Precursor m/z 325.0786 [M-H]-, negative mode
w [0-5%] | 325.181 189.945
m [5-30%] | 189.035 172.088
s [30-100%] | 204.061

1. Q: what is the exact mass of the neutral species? 326.0871
2. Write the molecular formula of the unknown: C13H18N4O2S2
3. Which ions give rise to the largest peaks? 204.061 C10H10N3S-; 172.088 C10H10N3-
4. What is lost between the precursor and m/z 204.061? C3H7NO2S
5. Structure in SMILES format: Cc1ccc(-c2nnc(SCCNS(C)(=O)=O)n2C)cc1
6. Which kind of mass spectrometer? Bruker timsTOF Pro 2
7. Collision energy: stepped 20/40/60 eV
8. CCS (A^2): 186.8
